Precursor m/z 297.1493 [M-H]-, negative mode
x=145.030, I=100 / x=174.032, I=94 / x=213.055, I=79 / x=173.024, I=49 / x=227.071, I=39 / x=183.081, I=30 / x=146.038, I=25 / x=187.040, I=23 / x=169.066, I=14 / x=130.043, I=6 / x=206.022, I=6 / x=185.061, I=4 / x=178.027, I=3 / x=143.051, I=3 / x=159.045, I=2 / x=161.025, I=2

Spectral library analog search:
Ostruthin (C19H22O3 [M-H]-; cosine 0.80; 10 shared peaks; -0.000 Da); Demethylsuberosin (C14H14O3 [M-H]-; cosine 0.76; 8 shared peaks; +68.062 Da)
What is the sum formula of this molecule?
C19H22O3
Any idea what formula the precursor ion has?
C19H21O3-
Product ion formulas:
227.071 C14H11O3-; 213.055 C13H9O3-; 183.081 C13H11O-; 174.032 C10H6O3-; 173.024 C10H5O3-; 169.066 C12H9O-; 146.038 C9H6O2-; 145.030 C9H5O2-
What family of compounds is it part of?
Terpene lactones
NP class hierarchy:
Shikimates and Phenylpropanoids; Coumarins; Simple coumarins
Inferred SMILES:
CC(C)=CCCC(C)=CCc1c(O)ccc2ccc(=O)oc12
Q: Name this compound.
8-geranylumbelliferone
Common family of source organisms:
Rutaceae
MS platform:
Orbitrap ID-X
Collision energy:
NCE 60%
